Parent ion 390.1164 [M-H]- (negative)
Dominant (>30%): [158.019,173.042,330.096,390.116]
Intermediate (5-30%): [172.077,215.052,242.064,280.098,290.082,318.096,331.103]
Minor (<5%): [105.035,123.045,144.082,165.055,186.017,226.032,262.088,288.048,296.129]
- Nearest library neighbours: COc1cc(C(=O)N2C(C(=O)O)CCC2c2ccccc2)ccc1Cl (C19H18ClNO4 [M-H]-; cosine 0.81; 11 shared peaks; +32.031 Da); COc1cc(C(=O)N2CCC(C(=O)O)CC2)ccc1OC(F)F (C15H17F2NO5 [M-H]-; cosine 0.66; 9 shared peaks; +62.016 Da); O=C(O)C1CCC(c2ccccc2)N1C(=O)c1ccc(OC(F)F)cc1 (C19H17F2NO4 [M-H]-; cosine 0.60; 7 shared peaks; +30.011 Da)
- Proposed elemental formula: C20H19F2NO5
- Groups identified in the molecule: carboxylic acid, amide, methoxy, benzene ring, pyrrolidine
- Canonical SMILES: COc1cc(C(=O)N2C(C(=O)O)CCC2c2ccccc2)ccc1OC(F)F
- MS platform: Bruker timsTOF Pro 2
- Energy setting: 20/40/60 eV combined
- Collision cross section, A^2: 189.3
